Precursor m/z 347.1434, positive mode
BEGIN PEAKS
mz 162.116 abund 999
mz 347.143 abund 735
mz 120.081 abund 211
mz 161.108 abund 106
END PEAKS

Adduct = [M+H]+
Neutral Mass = 346.1351
Candidate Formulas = C18H22N2O3S (+2.9 ppm), C17H24ClFO4 (+4.1 ppm), C15H20F2N2O5 (+6.1 ppm); 79 CHNOPSFCl formulas within 10 ppm
Formula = C18H22N2O3S
Fragments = 162.116 C10H14N2+; 161.108 C10H13N2+; 120.081 C8H10N+
Smiles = COc1ccc(C)cc1S(=O)(=O)N1CCN(c2ccccc2)CC1
Name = 1-(2-methoxy-5-methylbenzenesulfonyl)-4-phenylpiperazine
Instrument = Bruker timsTOF Pro 2
Collision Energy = 20 eV
Ccs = 179.5
